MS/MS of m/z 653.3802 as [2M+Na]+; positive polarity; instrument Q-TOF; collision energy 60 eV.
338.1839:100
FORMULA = C18H25N3O2
